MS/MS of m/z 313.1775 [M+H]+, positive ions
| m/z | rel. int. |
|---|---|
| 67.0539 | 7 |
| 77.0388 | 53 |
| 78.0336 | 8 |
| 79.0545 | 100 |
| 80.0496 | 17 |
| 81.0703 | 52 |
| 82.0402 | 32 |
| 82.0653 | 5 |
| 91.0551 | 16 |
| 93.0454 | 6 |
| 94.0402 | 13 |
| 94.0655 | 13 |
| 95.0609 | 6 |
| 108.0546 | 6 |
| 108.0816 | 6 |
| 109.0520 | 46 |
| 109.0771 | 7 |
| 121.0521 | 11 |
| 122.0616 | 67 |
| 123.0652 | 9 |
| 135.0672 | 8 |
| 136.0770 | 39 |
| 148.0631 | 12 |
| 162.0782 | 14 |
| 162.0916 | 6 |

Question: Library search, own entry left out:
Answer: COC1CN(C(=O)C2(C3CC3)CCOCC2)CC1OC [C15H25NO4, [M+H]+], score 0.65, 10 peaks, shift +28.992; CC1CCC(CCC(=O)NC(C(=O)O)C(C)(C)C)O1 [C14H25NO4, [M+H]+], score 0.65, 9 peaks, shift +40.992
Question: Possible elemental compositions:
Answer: C16H20N6O (+1.2 ppm), C12H25FN2O6 (+1.8 ppm), C14H25N4O2P (-4.1 ppm), C12H28N2O5S (-5.3 ppm), C13H26F2N2O2S (+6.1 ppm); 30 CHNOPSFCl formulas within 10 ppm
Question: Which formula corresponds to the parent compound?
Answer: C16H20N6O
Question: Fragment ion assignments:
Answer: 122.0616 C7H8NO+, 79.0545 C6H7+, 77.0388 C6H5+
Question: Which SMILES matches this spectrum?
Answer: c1nc2cncc(N3CCN(C(=O)C4CC4C4CC4)CC3)n2n1
Question: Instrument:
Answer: Bruker timsTOF Pro 2
Question: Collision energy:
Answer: 60 eV
Question: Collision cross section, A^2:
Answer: 176.3
